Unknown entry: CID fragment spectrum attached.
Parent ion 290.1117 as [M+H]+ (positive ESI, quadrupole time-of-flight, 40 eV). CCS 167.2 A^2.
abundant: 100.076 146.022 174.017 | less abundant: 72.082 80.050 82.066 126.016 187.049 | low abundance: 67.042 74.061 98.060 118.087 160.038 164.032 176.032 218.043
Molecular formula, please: C12H14F3N3O2. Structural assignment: O=C(NCC1CNCCO1)c1cncc(C(F)(F)F)c1.
